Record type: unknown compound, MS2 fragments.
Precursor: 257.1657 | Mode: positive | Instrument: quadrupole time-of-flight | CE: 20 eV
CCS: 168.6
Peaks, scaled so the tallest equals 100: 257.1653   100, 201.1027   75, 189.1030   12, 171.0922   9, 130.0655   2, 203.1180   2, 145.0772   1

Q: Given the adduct [M+H]+, what is the neutral mass? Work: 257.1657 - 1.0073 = 256.1584 Da.
Neutral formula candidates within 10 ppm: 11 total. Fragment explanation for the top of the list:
C8H22ClFN6 +2.2 ppm, 74%
C16H20N2O +3.4 ppm, 99%
C6H18F2N8O +4.9 ppm, 97%
The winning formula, C16H20N2O, shows a +3.4 ppm deviation and RDBE 8.
Fragment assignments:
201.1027 C12H13N2O+, loss of C4H8
189.1030 C11H13N2O+, loss of C5H8
171.0922 C11H11N2+, loss of C5H10O
Fragment-to-structure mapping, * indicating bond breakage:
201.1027 *CN1CCOC(c2cccc(C#N)c2)C1
189.1030 *N1CCOC(c2cccc(C#N)c2)C1
Formula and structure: C16H20N2O; N#Cc1cccc(C2CN(CCC3CC3)CCO2)c1
